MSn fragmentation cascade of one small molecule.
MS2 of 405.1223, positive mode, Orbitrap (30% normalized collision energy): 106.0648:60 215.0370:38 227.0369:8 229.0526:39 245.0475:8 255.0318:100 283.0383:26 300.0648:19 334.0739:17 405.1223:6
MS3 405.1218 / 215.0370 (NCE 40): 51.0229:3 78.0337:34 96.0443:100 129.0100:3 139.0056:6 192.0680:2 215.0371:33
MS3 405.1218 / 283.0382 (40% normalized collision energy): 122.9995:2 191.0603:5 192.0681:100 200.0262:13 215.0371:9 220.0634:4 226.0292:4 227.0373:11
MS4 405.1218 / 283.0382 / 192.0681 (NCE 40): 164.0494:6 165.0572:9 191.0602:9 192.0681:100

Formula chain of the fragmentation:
C21H18ClN6O+, minus C7H10N2 gives C14H8ClN4O+
Question: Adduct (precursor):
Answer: [M+H]+
Question: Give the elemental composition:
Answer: C21H17ClN6O
Question: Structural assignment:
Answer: CC(NC(=O)c1nnn(-c2ccccc2Cl)c1-c1ccccn1)c1cccnc1
